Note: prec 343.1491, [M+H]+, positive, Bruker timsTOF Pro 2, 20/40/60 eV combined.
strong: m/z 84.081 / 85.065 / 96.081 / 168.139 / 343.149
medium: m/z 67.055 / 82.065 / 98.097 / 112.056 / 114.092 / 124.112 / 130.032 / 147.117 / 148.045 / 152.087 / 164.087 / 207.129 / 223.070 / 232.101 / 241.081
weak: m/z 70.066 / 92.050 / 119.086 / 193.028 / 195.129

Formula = C16H23FN2O3S
Smiles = O=S(=O)(C1CCOCC1)N1CCC(Nc2ccccc2F)CC1
Name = N-(2-fluorophenyl)-1-(oxane-4-sulfonyl)piperidin-4-amine
